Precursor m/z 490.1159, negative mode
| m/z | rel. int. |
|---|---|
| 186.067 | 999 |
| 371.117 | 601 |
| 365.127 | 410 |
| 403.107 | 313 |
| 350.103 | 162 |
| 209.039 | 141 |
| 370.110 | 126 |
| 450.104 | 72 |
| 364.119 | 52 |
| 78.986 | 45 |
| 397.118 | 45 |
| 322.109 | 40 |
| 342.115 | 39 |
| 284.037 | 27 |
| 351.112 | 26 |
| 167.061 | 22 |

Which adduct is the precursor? [M-H]-. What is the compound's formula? C22H20F3N5O3S. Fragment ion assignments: 450.104 C22H17FN5O3S-, 78.986 CH3O2S-. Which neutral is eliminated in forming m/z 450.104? F2H2. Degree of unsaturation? 14. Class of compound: Quinolines and derivatives / Quinolones and derivatives. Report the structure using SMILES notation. CS(=O)(=O)c1cccc(CNc2nc(Nc3ccc4c(c3)CCC(=O)N4)ncc2C(F)(F)F)c1. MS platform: Orbitrap ID-X. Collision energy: NCE 60.
